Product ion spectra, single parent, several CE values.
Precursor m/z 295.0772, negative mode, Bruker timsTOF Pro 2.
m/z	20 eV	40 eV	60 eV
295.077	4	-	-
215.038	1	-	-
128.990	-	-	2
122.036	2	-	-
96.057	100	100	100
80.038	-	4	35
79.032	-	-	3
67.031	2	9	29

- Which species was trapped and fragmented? [M-H]-
- Peak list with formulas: 96.057 C4H6N3-, 80.038 C4H4N2-, 67.031 C3H3N2-
- Best-fit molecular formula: C13H14ClFN4O
- Structural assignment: CC(NC(=O)NCc1cc[nH]n1)c1ccc(Cl)c(F)c1
